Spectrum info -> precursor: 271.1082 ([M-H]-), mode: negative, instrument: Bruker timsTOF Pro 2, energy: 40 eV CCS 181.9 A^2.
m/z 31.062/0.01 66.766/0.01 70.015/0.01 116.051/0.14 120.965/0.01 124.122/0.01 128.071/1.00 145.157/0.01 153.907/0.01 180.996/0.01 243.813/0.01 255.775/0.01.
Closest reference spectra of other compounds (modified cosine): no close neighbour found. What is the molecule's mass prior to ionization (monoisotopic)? 272.1161. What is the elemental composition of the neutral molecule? C15H16N2O3. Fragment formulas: 128.071 C6H10NO2-; 116.051 C8H6N-. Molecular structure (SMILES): O=C(O)C1CCCN(C(=O)c2c[nH]c3ccccc23)C1.
